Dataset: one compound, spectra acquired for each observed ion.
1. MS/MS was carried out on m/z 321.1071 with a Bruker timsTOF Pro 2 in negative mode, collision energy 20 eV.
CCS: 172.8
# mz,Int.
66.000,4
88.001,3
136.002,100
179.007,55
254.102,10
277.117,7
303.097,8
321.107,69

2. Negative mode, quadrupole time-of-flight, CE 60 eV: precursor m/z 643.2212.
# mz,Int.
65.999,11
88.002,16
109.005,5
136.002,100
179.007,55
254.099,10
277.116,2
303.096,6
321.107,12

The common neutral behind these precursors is 322.1144 from 321.1071 as [M-H]-, 322.1142 from 643.2212 as [2M-H]-.
1. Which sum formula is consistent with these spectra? C13H17F3N2O4
2. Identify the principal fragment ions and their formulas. from the [M-H]- precursor, 303.097 C13H14F3N2O3-; 277.117 C12H16F3N2O2-; 179.007 C5H2F3N2O2-; 136.002 C4HF3NO-
3. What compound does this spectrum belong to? (3S)-5-methyl-3-({[5-(trifluoromethyl)-1,3-oxazol-4-yl]formamido}methyl)hexanoic acid
4. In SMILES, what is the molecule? CC(C)CC(CNC(=O)c1ncoc1C(F)(F)F)CC(=O)O
